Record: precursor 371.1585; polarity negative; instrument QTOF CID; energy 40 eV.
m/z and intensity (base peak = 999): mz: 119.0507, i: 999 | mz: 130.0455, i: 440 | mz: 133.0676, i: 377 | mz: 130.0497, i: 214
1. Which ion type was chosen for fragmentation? [M-H]-
2. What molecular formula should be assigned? C18H23F3N2O3
3. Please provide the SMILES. COC1(C(F)(F)F)CCN(C(=O)NC(C)C2COc3ccccc32)CC1
